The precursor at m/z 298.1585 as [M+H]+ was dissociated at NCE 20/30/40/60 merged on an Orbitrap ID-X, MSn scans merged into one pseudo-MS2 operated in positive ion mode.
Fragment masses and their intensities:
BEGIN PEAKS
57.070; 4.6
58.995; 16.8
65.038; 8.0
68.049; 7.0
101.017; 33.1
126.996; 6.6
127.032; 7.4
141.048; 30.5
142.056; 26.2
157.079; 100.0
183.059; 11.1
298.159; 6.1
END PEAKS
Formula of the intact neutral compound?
C14H23N3O2S
Tentative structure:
CC(C)(C)c1cnc(NC(=O)NC2CC(O)C2(C)C)s1
Name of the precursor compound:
1-(5-tert-butyl-1,3-thiazol-2-yl)-3-(3-hydroxy-2,2-dimethylcyclobutyl)urea
